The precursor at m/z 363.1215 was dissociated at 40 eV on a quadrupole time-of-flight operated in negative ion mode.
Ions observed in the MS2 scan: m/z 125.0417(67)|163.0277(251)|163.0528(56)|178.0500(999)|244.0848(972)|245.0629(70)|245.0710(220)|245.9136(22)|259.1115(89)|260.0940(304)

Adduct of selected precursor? [M+HCOO]-
Monoisotopic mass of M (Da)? 318.1216
The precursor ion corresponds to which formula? C17H19N2O7-
Identify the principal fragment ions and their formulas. 260.0940 C14H14NO4-, 178.0500 C9H8NO3-, 163.0528 C8H7N2O2-, 163.0277 C8H5NO3-
What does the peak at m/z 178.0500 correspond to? C9H8NO3-
The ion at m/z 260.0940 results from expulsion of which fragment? C3H5NO3
Suggest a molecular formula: C16H18N2O5
Sum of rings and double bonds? 9
Predicted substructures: amide; methoxy; benzene ring; furan
Propose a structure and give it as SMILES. COc1cc(C(=O)NCCc2ccco2)ccc1OCC(N)=O
Annotated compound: 4-(carbamoylmethoxy)-N-[2-(furan-2-yl)ethyl]-3-methoxybenzamide
